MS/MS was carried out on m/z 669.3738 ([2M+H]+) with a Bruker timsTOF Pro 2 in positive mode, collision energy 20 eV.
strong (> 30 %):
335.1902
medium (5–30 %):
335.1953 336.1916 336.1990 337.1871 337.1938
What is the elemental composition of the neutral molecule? C17H26N4OS. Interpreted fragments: 335.1902 C17H27N4OS+. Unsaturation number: 7.
